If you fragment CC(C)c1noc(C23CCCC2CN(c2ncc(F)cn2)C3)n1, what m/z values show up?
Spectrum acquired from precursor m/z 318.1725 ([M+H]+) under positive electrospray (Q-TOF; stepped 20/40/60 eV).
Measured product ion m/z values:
77.040 [0.03]
79.055 [0.03]
81.071 [0.07] = C6H9+
91.055 [0.03]
93.071 [0.03]
97.021 [0.03] = C4H2FN2+
114.047 [0.06] = C4H5FN3+
126.047 [0.35] = C5H5FN3+
140.063 [0.05] = C6H7FN3+
164.063 [0.03] = C8H7FN3+
206.110 [0.57] = C11H13FN3+
318.174 [1.00] = C16H21FN5O+
Ion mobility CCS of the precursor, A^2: 171.4
